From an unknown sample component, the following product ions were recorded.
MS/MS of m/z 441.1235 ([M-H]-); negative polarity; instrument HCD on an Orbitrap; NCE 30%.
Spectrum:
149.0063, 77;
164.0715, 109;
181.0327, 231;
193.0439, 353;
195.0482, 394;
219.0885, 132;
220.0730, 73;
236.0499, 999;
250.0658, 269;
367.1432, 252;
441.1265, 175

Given [M-H]-, one obtains M = 441.1235 + 1.0073 = 442.1308 Da.
The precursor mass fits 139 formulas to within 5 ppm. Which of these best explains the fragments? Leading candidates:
C19H24F2N4O2S2 -0.2 ppm, 100%
C18H26ClF3N2O3S +0.7 ppm, 100%
C21H22N4O5S -0.7 ppm, 100%
C12H24FN8O5PS -1.0 ppm, 100%
C16H23ClN8O3S +1.2 ppm, 100%
Coverage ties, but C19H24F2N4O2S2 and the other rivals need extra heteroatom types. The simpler C21H22N4O5S is right (-0.7 ppm; RDBE 13).
Product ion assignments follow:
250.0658 C11H12N3O2S-, loss of C10H9NO3
236.0499 C10H10N3O2S-, loss of C11H11NO3
164.0715 C9H10NO2-, loss of C12H11N3O3S
149.0063 C8H5OS-, loss of C13H16N4O4
Candidate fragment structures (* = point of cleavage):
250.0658 *CSc1c(C)cnc2c1c(=O)n(C)c(=O)n2C
236.0499 *Sc1c(C)cnc2c1c(=O)n(C)c(=O)n2C
164.0715 *Nc1ccc(C(=O)OCC)cc1
Answer: C21H22N4O5S, CCOC(=O)c1ccc(NC(=O)CSc2c(C)cnc3c2c(=O)n(C)c(=O)n3C)cc1
